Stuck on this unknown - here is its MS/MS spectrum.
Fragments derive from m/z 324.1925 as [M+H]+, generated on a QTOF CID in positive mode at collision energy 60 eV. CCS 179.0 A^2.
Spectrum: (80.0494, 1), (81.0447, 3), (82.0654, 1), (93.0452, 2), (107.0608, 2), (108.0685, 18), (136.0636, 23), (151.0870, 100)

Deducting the [M+H]+ adduct from the precursor gives 324.1925 - 1.0073 = 323.1852 Da.
Tolerance 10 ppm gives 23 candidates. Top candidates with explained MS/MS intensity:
C17H21N7 -1.9 ppm, 100%
C16H25N3O4 +2.2 ppm, 100%
C16H26ClN5 -7.6 ppm, 100%
Fragments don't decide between C16H25N3O4 and C17H21N7 here. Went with C16H25N3O4 (+2.2 ppm, RDBE 6).
Interpretation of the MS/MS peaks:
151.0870 C8H11N2O+, loss of C8H15NO3
136.0636 C7H8N2O+, loss of C9H18NO3
108.0685 C6H8N2+, loss of C10H18NO4
Pretty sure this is CC(C)c1cc(C(=O)N(CCC(=O)O)C2CCOCC2)nn1C - formula checks out as C16H25N3O4.
